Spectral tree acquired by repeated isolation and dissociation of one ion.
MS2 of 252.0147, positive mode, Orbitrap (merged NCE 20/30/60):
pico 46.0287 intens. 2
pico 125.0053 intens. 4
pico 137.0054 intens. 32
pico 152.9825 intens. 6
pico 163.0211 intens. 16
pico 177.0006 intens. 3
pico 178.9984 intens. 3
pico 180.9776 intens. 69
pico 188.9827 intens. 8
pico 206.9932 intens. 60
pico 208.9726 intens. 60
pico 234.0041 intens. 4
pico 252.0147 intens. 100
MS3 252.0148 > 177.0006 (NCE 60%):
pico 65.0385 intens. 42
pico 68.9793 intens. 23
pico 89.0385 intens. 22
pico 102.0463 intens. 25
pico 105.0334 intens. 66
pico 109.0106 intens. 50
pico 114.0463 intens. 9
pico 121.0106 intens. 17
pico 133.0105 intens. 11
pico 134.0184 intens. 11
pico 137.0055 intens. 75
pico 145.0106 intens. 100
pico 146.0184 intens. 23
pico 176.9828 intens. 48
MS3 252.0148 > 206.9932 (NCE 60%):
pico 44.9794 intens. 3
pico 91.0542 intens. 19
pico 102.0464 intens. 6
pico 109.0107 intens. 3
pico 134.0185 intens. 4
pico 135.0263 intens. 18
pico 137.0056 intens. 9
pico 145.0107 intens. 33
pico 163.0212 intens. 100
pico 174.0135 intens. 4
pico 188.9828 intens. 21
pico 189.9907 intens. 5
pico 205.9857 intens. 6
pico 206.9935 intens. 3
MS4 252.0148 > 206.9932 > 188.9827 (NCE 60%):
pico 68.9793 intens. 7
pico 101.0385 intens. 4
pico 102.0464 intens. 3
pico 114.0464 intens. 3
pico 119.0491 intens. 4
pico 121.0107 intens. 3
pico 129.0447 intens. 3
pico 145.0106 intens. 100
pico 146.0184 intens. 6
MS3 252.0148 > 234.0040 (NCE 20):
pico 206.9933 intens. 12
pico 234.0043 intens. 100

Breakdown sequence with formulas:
C11H10NO2S2+ -(C2H5NS)-> C9H5O2S+
C11H10NO2S2+ -(CH3NO)-> C10H7OS2+ -(H2O)-> C10H5S2+
C11H10NO2S2+ -(H2O)-> C11H8NOS2+
ADDUCT	[M+H]+
FORMULA	C11H9NO2S2
SMILES	O=C1NCCSc2c1sc1ccc(O)cc21
NAME	kb NB 142-70
